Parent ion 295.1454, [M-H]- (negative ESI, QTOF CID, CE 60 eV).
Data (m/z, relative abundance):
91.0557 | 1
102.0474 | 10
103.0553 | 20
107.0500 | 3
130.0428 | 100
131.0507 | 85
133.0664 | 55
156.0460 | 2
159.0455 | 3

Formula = C18H20N2O2
Smiles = O=C(NCCCc1cccnc1)C1CCc2cccc(O)c21
